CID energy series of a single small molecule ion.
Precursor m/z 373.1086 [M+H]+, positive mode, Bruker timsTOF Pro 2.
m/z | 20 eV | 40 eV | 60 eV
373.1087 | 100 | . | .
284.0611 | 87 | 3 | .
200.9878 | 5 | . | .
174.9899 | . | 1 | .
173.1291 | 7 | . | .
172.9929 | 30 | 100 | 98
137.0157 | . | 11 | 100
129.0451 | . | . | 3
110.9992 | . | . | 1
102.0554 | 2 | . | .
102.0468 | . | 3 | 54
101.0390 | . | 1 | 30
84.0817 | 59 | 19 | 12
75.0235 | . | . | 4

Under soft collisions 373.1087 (C17H23Cl2N2O3+) leads; under hard collisions 137.0157 (C8H6Cl+) leads.
fragments	284.0611 C14H16Cl2NO+; 172.9929 C8H7Cl2+; 137.0157 C8H6Cl+; 102.0468 C8H6+; 101.0390 C8H5+; 84.0817 C5H10N+
formula	C17H22Cl2N2O3
smiles	CC(C(=O)N1CCC(N(C)CC(=O)O)CC1)c1c(Cl)cccc1Cl
